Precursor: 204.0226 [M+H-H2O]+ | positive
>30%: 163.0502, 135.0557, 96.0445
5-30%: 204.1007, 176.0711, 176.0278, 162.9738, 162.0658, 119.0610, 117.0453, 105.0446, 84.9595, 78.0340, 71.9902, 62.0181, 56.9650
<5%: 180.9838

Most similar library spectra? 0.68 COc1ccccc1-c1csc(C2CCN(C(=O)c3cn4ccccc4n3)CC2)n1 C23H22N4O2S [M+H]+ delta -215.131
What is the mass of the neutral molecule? 221.0259
Candidate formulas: C9H7N3O2S (0.0 ppm), C9H4F5N (-2.3 ppm), C5H10ClF2NO4 (-3.4 ppm), C4H10F3N3S2 (-4.2 ppm); 9 CHNOPSFCl formulas within 5 ppm
Empirical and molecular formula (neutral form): C9H7N3O2S
What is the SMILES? O=C(O)c1csc(Nc2ccccn2)n1
Instrument: Orbitrap ID-X
Which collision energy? NCE 20/30/60 merged
